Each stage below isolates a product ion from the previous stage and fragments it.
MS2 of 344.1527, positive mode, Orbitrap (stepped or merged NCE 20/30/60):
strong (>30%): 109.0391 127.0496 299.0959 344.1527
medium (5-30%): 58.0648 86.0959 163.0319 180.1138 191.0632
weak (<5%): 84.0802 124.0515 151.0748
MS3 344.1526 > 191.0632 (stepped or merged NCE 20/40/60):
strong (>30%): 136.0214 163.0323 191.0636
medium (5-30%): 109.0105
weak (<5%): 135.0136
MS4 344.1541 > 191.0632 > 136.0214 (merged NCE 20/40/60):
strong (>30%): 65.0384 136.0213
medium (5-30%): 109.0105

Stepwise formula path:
C17H22N5OS+ -(C7H11N3O)-> C10H11N2S+ -(C3H5N)-> C7H6NS+
Which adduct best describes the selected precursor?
[M+H]+
Give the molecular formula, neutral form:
C17H21N5OS
Tentative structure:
CN(C)CCCN(C(=O)c1ccn(C)n1)c1nc2ccccc2s1
